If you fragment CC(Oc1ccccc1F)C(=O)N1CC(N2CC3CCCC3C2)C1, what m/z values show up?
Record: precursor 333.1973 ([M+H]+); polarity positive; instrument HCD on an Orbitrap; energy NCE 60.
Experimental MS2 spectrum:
mass/charge = 150.1276 124.1118 139.0552 81.0696 137.1198 95.0852 108.0805 56.0492 165.1387 70.0648 93.0696 68.0491 136.1119 91.0539 67.0539 194.1091 58.0648 122.0962 220.1250 110.0961
intensity = 100 22 12 10 10 9 9 8 7 6 6 6 4 4 4 4 4 4 3 2
